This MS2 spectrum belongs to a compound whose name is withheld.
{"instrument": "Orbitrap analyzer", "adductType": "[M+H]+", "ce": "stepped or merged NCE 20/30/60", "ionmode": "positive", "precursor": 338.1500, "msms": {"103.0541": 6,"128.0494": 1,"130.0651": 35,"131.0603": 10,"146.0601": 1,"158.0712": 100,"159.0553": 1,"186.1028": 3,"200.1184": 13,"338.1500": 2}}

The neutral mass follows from [M+H]+ as 338.1500 - 1.0073 = 337.1427 Da.
25 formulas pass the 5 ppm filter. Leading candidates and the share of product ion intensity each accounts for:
C19H19N3O3 +0.2 ppm, 100%
C12H19N9OS -1.8 ppm, 100%
C14H20ClN7O +2.8 ppm, 100%
C16H20FN3O4 -3.1 ppm, 100%
Rather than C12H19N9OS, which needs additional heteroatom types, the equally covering C19H19N3O3 is selected (+0.2 ppm, RDBE 12).
Interpretation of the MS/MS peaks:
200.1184 C12H14N3+, loss of C7H6O3
186.1028 C11H12N3+, loss of C8H8O3
158.0712 C9H8N3+, loss of C10H12O3
Parts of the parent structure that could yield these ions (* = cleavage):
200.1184 *Cc1cccnc1-c1ccnn1C(C)C
186.1028 *c1cccnc1-c1ccnn1C(C)C
158.0712 *Cc1cccnc1-c1ccnn1*
These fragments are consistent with Voxelotor, C19H19N3O3 (CC(C)n1nccc1-c1ncccc1COc1cccc(O)c1C=O).
